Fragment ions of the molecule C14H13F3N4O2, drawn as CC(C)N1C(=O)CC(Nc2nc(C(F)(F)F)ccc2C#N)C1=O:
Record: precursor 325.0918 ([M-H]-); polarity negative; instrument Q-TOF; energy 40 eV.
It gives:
big peaks (over 30%) at m/z 186.0285.
mid-size peaks (5 to 30%) at m/z 116.0257; 185.0330; 212.0443.
small peaks (up to 5%) at m/z 159.0170; 161.0335; 171.0168; 213.0281; 240.0390.
CCS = 170.3
